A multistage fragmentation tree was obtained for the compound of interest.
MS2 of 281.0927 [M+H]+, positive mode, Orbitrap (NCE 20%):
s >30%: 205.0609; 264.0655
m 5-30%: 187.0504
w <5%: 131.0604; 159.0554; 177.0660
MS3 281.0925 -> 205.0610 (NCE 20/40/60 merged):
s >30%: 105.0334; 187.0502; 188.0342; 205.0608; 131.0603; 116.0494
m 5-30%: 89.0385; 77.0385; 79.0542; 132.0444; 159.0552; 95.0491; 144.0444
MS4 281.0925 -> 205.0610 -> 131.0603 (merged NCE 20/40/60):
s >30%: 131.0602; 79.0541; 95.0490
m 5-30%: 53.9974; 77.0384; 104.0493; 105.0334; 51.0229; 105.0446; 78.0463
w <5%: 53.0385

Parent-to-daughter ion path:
C16H13N2O3+ -(C6H4)-> C10H9N2O3+
FORMULA	C16H12N2O3
SMILES	NC(=O)c1nc(-c2ccccc2)oc1Oc1ccccc1
